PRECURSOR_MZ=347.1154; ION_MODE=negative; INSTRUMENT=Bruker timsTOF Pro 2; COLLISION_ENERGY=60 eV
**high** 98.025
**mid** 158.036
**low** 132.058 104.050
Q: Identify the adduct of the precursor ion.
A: [M-H]-
Q: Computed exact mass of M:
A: 348.1222
Q: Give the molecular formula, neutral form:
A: C19H16N4O3
Q: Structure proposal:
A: O=C(Nc1cccc2cn[nH]c12)c1ccc(CN2C(=O)CCC2=O)cc1
Q: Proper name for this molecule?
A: 4-[(2,5-dioxopyrrolidin-1-yl)methyl]-N-(1H-indazol-7-yl)benzamide
